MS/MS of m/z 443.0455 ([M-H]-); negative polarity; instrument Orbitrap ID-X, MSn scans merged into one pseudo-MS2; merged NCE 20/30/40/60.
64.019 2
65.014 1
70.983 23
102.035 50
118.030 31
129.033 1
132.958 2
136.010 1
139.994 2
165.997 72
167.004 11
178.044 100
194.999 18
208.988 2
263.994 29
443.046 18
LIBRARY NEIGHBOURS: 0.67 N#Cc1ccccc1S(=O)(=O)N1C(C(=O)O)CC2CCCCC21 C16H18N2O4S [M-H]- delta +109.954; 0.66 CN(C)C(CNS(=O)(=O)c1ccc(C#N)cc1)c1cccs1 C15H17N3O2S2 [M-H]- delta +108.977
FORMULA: C17H15F3N4O3S2
FRAGMENTS: 178.044 C8H8N3S-; 165.997 C7H4NO2S-; 102.035 C7H4N-
RDBE: 11
SMILES: Cc1nnc2sc(C(=O)NCc3ccc(S(=O)(=O)C(F)(F)F)cc3)c(N)c2c1C
